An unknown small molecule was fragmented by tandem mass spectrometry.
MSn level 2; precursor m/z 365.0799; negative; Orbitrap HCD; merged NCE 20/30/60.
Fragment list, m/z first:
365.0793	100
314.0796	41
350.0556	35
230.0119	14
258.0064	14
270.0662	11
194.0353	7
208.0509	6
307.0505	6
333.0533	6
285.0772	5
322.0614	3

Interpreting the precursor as [M-H]- gives M = 365.0799 + 1.0073, i.e. 366.0872 Da.
A 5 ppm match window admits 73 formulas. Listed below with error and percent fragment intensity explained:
C10H19N6O5PS -1.0 ppm, 87%
C11H19ClN6O4S -1.4 ppm, 76%
C9H13ClF2N10O2 -2.1 ppm, 100%
C10H16F5N4O3P -2.3 ppm, 90%
C19H15ClN4O2 -3.2 ppm, 100%
Parsimony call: C19H15ClN4O2 (-3.2 ppm, RDBE 14) beats C9H13ClF2N10O2, which covers the fragments equally but needs more heteroatom kinds.
Candidate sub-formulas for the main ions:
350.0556 C18H11ClN4O2-, loss of a methyl radical (CH3)
333.0533 C18H10ClN4O-, loss of methanol (CH4O)
314.0796 C18H10N4O2-, loss of CH4Cl
258.0064 C12H5ClN3O2-, loss of C7H9N
230.0119 C11H5ClN3O-, loss of C8H9NO
208.0509 C12H6N3O-, loss of C7H8ClNO
194.0353 C11H4N3O-, loss of C8H10ClNO
Matched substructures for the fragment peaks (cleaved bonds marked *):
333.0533 *c1c(Cl)cc2c([nH]c3cnccc32)c1NC(=O)c1cccnc1C
258.0064 *Oc1c(Cl)cc2c([nH]c3cnccc32)c1NC(*)=O
230.0119 *Nc1c(O*)c(Cl)cc2c1[nH]c1cnccc12
208.0509 *Nc1c(OC)c(*)cc2c1[nH]c1cnccc12
In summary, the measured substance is COc1c(Cl)cc2c([nH]c3cnccc32)c1NC(=O)c1cccnc1C, of composition C19H15ClN4O2.
